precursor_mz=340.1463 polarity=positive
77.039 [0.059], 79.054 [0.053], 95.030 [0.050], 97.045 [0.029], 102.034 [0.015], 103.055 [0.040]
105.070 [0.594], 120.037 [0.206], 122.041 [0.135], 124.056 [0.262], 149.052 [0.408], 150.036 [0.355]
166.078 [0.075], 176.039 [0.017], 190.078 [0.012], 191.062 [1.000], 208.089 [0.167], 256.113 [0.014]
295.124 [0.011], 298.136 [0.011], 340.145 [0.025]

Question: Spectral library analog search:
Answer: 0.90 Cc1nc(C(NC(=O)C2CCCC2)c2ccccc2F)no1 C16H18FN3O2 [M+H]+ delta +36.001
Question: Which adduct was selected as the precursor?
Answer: [M+H]+
Question: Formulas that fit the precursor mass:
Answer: C10H21N5O8 (0.0 ppm), C19H18FN3O2 (+2.1 ppm), C16H22ClF4N (+3.9 ppm), C14H21N5O3S (+7.4 ppm); 52 CHNOPSFCl formulas within 10 ppm
Question: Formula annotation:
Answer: C19H18FN3O2
Question: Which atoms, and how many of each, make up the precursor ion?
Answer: C19H19FN3O2+
Question: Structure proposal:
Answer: Cc1nc(C(NC(=O)Cc2ccccc2C)c2ccccc2F)no1
Question: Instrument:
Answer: Bruker timsTOF Pro 2
Question: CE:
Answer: 20/40/60 eV combined
Question: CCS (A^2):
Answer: 174.2
